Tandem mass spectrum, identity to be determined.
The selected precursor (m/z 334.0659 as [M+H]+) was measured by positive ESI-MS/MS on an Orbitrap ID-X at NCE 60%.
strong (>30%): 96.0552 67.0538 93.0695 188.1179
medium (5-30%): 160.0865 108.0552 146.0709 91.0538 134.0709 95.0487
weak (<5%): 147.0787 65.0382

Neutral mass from [M+H]+: 334.0659 - 1.0073 = 333.0586 Da.
Allowing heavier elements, C14H16BrN5 fits at -0.9 ppm (RDBE 9).
Proposed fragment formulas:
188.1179 C11H14N3+, loss of C3H3BrN2
160.0865 C9H10N3+, loss of C5H7BrN2
146.0709 C8H8N3+, loss of C6H9BrN2
108.0552 C5H6N3+, loss of C9H11BrN2
96.0552 C4H6N3+, loss of C10H11BrN2
93.0695 C7H9+, loss of C7H8BrN5
67.0538 C5H7+, loss of C9H10BrN5
In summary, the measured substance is Brc1cnn(C2CC3CCC(C2)N3c2ncccn2)c1, of composition C14H16BrN5.
